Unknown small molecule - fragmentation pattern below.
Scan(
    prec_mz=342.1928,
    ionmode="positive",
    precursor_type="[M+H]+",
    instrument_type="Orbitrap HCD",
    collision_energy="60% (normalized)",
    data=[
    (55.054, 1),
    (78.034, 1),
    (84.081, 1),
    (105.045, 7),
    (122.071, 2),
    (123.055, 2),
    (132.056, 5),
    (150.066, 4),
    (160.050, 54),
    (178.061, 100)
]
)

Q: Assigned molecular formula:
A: C18H23N5O2
Q: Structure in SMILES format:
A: Cc1ccn2ncc(C(=O)N3CCCC(C(=O)NCC4CC4)C3)c2n1
